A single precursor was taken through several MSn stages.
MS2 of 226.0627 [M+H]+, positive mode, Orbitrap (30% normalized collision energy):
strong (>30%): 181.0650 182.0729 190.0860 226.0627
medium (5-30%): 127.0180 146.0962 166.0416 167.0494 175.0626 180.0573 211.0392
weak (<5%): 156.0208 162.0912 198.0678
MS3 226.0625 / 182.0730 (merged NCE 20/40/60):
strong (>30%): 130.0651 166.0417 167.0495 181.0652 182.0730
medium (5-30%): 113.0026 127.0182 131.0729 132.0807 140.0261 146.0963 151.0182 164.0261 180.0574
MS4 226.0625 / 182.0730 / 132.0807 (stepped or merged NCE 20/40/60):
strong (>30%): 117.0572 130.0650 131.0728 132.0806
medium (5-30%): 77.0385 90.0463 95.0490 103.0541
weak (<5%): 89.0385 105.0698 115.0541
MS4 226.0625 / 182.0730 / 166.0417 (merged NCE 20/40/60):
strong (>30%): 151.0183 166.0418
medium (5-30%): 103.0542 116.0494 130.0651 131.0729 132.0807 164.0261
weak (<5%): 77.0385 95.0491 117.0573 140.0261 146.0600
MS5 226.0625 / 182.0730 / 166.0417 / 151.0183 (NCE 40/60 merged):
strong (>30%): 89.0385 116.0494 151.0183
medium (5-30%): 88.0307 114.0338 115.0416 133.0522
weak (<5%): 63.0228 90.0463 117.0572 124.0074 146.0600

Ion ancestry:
C11H13ClNO2+, minus CO2 gives C10H13ClN+, minus CH3Cl gives C9H10N+
C11H13ClNO2+, minus CO2 gives C10H13ClN+, minus CH4 gives C9H9ClN+, minus CH3 gives C8H6ClN+
{"formula": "C11H12ClNO2", "smiles": "CC1(C)C(C(=O)O)C1c1ccncc1Cl"}
